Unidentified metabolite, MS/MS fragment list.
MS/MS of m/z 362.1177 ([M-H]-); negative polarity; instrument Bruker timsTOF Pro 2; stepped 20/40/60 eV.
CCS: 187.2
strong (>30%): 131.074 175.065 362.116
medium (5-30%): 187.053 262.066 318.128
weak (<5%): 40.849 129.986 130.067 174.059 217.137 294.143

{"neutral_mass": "363.1253", "precursor_ion": "C17H20N3O4S-", "fragments": "262.066 C12H12N3O2S-; 175.065 C10H9NO2-; 131.074 C9H9N-", "formula": "C17H21N3O4S", "rdbe": "9", "groups": "carboxylic acid; aniline nitrogen; sulfonamide; benzene ring; imidazole", "smiles": "CC(C)Cn1cnc(S(=O)(=O)N2CCCc3cc(C(=O)O)ccc32)c1"}
